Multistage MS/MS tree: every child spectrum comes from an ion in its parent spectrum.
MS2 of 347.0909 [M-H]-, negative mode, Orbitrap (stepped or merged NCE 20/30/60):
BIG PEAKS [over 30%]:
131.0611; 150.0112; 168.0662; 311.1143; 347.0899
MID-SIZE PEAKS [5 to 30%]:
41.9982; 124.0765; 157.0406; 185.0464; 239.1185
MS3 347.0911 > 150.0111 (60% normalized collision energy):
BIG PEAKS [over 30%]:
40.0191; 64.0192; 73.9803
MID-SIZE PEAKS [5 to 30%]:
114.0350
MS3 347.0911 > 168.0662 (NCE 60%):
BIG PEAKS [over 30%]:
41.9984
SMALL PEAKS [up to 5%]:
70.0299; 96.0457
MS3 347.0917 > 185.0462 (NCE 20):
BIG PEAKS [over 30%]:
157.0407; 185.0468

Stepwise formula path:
C16H16ClN4O3- -(C8H6ClN3)-> C8H10NO3-
C16H16ClN4O3- -(C7H11ClO2)-> C9H5N4O-
Q: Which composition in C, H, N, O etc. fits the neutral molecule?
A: C16H17ClN4O3
Q: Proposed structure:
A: O=C(NC1CCC(C(=O)O)CC1)c1cnnn1-c1ccccc1Cl
